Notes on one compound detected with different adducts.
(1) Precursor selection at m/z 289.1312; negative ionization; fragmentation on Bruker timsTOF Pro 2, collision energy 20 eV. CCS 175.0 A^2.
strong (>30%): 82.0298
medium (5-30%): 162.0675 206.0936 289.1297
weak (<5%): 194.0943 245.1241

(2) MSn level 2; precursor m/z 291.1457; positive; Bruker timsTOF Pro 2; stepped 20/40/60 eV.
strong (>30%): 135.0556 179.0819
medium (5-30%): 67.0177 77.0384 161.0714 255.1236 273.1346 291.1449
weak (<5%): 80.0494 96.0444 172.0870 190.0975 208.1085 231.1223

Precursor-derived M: 290.1385 from 289.1312 as [M-H]-, 290.1384 from 291.1457 as [M+H]+.
{"formula": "C14H18N4O3", "fragments": "from the [M+H]+ precursor, 273.1346 C14H17N4O2+; 179.0819 C9H11N2O2+; 161.0714 C9H9N2O+; 135.0556 C7H7N2O+; 67.0177 C4H3O+", "smiles": "Cc1cc(CNC(=O)c2n[nH]c3c2CC(C)OC3C)no1"}
